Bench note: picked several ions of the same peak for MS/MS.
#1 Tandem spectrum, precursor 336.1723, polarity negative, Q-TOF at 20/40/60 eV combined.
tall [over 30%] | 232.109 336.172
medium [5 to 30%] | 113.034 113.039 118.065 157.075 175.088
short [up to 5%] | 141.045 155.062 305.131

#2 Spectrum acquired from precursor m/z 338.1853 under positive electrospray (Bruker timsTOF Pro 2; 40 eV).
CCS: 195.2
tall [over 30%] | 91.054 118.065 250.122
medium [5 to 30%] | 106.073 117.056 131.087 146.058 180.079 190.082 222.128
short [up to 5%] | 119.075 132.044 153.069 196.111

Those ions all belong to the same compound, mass 337.1796 from 336.1723 as [M-H]-, 337.1780 from 338.1853 as [M+H]+.
From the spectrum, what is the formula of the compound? C20H23N3O2
Major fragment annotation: from the [M-H]- precursor, 232.109 C12H14N3O2-, 175.088 C10H11N2O-, 157.075 C10H9N2-, 113.039 C9H5-, 113.034 C4H5N2O2-
Structure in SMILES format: CNC(=O)CNC(=O)c1cccc(NC2CC(c3ccccc3)C2)c1
